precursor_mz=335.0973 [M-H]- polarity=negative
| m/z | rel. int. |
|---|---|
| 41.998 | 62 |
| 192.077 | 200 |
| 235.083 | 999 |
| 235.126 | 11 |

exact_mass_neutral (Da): 336.1045. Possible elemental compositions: C12H15F3N4O4 (+0.1 ppm), C17H18ClFN2O2 (+1.5 ppm), C15H23ClFO3P (-3.5 ppm); 41 CHNOPSFCl formulas within 5 ppm. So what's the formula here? C12H15F3N4O4. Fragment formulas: 235.083 C10H11N4O3-, 192.077 C9H10N3O2-, 41.998 CNO-. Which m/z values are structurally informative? 41.998 = cyanate. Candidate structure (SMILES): Cn1c(=O)cc(N2CCC(NC(=O)OCC(F)(F)F)C2)[nH]c1=O. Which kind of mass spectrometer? Orbitrap ID-X. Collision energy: 20% (normalized).
